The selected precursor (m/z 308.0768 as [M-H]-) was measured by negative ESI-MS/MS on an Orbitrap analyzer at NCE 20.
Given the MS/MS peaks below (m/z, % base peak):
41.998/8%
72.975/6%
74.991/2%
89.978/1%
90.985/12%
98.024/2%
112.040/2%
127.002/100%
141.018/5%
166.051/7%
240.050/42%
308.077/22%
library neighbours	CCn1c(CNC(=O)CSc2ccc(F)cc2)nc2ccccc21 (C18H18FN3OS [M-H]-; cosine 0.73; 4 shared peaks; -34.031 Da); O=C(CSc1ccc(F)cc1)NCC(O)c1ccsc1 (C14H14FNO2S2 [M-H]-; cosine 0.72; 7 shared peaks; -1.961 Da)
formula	C15H16FNO3S
fragments	240.050 C11H11FNO2S-; 166.051 C8H8NO3-; 127.002 C6H4FS-; 72.975 C2HOS-; 41.998 CNO-
smiles	N(CC(C)(O)c1ccco1)C(=O)CSc1ccc(F)cc1
